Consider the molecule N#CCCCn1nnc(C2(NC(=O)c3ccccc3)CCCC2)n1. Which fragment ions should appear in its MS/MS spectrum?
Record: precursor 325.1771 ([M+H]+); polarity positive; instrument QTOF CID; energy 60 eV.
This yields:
+ (<5%): [81.0452 / 174.1041 / 122.0605 [C7H8NO+] / 160.0872 [C9H10N3+] / 110.0719 / 81.0704 / 148.0866 [C8H10N3+]]
++ (5-30%): [79.0548 [C6H7+] / 122.0716 [C6H8N3+] / 94.0657 [C6H8N+] / 137.0823 [C6H9N4+]]
+++ (>30%): [77.0391 [C6H5+] / 105.0339 [C7H5O+]]
